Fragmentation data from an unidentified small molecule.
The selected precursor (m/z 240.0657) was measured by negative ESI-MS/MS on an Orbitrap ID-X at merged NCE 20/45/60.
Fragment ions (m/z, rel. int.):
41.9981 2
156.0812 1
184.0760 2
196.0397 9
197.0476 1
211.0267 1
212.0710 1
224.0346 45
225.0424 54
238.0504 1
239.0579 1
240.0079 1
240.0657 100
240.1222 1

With [M-H]- as the ion type, we get M = 240.0657 + 1.0073 = 241.0730.
Note: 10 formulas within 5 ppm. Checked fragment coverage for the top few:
C12H13F2NS -2.9 ppm, 88%
C14H11NO3 -3.8 ppm, 100%
C6H13ClFN5O2 -5.0 ppm, 100%
Rather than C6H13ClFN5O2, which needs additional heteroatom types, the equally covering C14H11NO3 is selected (-3.8 ppm, RDBE 10).
Product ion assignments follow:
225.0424 C13H7NO3-, loss of a methyl radical (CH3)
224.0346 C13H6NO3-, loss of CH4
196.0397 C12H6NO2-, loss of C2H4O
Correct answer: c1ccc2c(c1)C(=O)C(=O)C1=C2NC(=O)C1(C)C with formula C14H11NO3
